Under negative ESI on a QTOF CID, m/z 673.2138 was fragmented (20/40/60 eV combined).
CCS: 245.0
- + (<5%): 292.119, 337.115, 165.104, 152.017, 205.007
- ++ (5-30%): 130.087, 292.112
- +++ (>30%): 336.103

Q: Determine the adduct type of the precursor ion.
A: [2M-H]-
Q: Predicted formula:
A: C15H19N3O4S
Q: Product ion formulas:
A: 130.087 C6H12NO2-
Q: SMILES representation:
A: CC(C)(C)C(NC(=O)CCc1nnc(-c2ccsc2)o1)C(=O)O
